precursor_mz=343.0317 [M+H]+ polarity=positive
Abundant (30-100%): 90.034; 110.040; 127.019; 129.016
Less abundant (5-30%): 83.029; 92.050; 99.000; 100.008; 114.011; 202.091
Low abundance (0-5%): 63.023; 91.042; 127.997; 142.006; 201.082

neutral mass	342.0241
candidate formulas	C14H12ClFN2O3S (+0.9 ppm), C12H9ClF2N6S (-6.4 ppm), C10H12ClFN2O8 (-6.4 ppm), C9H10ClF3N6OS (-9.7 ppm); 140 CHNOPSFCl formulas within 10 ppm
formula	C14H12ClFN2O3S
groups	amide, aniline nitrogen, sulfonamide, benzene ring, aryl fluoride, aryl chloride
smiles	CC(=O)Nc1cc(S(=O)(=O)Nc2cccc(Cl)c2)ccc1F
name	N-{5-[(3-chlorophenyl)sulfamoyl]-2-fluorophenyl}acetamide
instrument	Bruker timsTOF Pro 2
collision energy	60 eV
ccs	176.7
